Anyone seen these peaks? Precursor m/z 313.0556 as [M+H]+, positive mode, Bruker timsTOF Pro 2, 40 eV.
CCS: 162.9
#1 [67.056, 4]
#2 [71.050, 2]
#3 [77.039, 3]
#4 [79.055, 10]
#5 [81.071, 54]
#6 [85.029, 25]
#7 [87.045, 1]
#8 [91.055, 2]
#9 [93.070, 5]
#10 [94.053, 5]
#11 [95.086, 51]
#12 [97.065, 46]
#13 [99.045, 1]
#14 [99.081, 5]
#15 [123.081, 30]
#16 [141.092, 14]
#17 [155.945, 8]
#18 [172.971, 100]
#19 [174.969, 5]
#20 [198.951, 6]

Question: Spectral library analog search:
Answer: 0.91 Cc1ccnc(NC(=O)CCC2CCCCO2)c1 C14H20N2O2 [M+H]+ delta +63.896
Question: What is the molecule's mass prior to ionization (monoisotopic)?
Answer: 312.0473
Question: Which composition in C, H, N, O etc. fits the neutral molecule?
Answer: C13H17BrN2O2
Question: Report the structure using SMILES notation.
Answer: O=C(CCC1CCCCO1)Nc1ccc(Br)cn1
